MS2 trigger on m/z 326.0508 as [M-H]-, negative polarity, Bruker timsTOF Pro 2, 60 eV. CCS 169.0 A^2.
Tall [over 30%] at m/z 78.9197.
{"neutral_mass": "327.0582", "diagnostic_ions": "78.9197 = bromide", "formula": "C13H18BrN3O2", "groups": "amide; alcohol; pyrimidine; aryl bromide", "name": "5-bromo-N-[1-(2-hydroxyethyl)cyclopropyl]-2-(propan-2-yl)pyrimidine-4-carboxamide", "smiles": "CC(C)c1ncc(Br)c(C(=O)NC2(CCO)CC2)n1"}
